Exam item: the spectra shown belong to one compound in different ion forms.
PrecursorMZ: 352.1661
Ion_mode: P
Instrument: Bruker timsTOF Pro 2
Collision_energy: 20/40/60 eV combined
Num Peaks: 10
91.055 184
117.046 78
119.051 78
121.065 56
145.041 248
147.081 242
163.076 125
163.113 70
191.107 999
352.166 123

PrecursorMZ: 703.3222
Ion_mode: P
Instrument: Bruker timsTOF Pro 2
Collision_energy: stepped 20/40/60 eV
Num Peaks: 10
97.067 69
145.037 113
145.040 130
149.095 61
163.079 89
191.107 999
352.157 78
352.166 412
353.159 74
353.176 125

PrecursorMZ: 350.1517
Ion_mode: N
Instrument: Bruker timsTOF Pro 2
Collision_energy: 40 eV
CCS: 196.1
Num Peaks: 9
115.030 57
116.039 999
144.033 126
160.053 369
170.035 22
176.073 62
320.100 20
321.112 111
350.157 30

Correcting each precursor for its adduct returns 351.1588 from 352.1661 as [M+H]+, 351.1575 from 703.3222 as [2M+H]+, 351.1590 from 350.1517 as [M-H]-.
{"formula": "C20H21N3O3", "fragments": "from the [2M+H]+ precursor, 352.166 C20H22N3O3+; 191.107 C12H15O2+; 149.095 C10H13O+; 145.040 C8H5N2O+", "smiles": "CC1Cc2cc(OCC)c(CNC(=O)c3ccc4[nH]cnc4c3)cc2O1", "name": "N-[(5-ethoxy-2-methyl-2,3-dihydro-1-benzofuran-6-yl)methyl]-1H-1,3-benzodiazole-5-carboxamide"}
